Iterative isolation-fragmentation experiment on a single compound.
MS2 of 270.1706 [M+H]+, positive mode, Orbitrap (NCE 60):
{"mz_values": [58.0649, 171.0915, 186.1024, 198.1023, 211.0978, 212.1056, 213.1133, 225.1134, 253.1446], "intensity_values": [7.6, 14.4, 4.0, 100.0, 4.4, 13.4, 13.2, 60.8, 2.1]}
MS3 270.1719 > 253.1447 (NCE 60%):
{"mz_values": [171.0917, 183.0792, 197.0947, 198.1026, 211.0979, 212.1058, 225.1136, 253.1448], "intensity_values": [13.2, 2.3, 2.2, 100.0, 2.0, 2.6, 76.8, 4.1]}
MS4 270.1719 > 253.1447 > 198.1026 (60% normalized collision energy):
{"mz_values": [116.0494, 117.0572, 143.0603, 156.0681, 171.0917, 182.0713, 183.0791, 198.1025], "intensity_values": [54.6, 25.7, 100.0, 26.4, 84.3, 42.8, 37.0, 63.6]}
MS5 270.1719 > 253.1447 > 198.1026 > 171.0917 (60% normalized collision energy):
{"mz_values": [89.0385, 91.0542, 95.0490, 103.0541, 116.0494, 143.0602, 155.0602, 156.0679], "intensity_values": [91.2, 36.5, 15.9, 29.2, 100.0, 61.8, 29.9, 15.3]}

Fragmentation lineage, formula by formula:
C15H20N5+ -(H3N)-> C15H17N4+ -(C3H5N)-> C12H12N3+ -(CHN)-> C11H11N2+
formula	C15H19N5
smiles	Cc1ccc2nc(NCCCN)c3ncc(C)n3c2c1
